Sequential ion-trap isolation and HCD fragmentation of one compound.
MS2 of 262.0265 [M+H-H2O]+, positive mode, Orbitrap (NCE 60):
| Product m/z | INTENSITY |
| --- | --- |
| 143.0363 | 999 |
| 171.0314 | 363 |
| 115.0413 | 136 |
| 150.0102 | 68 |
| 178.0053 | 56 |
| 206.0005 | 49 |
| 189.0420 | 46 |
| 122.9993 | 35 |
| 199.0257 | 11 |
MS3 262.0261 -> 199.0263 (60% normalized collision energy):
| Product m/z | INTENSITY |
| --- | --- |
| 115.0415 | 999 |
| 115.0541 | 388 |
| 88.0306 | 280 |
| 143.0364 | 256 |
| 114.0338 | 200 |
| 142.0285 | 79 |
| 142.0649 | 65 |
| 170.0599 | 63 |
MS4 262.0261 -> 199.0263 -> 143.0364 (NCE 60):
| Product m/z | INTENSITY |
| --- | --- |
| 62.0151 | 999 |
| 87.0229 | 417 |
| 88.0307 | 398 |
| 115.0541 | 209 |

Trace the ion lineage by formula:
C13H9ClNO3+ -(C2H4Cl)-> C11H5NO3+ -(C2O2)-> C9H5NO+
Give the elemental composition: C13H10ClNO4
Which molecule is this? 4-(8-chloro-2,3-dihydro-1,4-benzodioxin-6-yl)-1H-pyrrole-3-carboxylic acid
Putative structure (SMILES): O=C(O)c1c[nH]cc1-c1cc(Cl)c2c(c1)OCCO2
